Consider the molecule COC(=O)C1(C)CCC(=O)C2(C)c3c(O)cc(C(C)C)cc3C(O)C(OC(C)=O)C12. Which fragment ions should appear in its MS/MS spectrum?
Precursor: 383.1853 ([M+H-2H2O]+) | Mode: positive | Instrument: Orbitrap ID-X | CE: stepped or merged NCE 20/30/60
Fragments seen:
**Big peaks** 211.1120 239.1068 281.1541 341.1750
**Mid-size peaks** 193.1017 195.1017 196.0883 224.0834 238.0992 253.1589 323.1642
